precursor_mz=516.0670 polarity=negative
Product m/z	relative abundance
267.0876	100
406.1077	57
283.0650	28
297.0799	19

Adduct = [M+Cl]-
Candidate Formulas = C23H20ClN5O3S (+0.1 ppm), C13H24Cl2F2N7O4P (+0.7 ppm), C18H17F2N7O5S (-0.8 ppm), C20H15N7O8 (-1.3 ppm), C21H25ClN3O4PS (-3.3 ppm); 198 CHNOPSFCl formulas within 5 ppm
Formula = C23H20ClN5O3S
Smiles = COc1ccc(NC(=O)CSc2nc3nccnc3c(=O)n2Cc2ccc(C)cc2)cc1Cl
Name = N-(3-chloro-4-methoxyphenyl)-2-({3-[(4-methylphenyl)methyl]-4-oxo-3,4-dihydropteridin-2-yl}sulfanyl)acetamide
Instrument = Orbitrap ID-X
Collision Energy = NCE 20%
